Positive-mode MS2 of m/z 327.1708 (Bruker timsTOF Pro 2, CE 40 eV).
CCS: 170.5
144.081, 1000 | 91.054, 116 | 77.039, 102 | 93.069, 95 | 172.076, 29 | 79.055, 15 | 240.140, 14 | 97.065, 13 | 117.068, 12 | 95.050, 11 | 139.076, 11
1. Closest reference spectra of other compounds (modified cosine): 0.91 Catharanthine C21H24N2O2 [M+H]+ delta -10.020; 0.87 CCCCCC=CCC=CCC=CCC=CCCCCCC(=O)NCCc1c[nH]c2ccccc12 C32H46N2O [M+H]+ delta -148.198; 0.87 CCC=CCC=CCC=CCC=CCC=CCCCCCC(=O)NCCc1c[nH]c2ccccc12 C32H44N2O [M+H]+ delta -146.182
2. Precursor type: [M+H-NH3]+
3. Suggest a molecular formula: C19H25N3O3
4. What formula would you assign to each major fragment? 144.081 C10H10N+; 93.069 C7H9+; 91.054 C7H7+; 77.039 C6H5+
5. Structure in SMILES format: Cc1cn(CC(=O)NC(CC(N)=O)C2CCOCC2)c2ccccc12
